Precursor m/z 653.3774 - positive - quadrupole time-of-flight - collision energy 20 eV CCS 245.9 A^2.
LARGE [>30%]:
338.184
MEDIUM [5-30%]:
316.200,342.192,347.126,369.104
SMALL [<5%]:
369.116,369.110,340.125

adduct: [2M+Na]+
neutral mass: 315.1947
formula: C18H25N3O2
fragments: 338.184 C18H25N3NaO2+
rdbe: 8
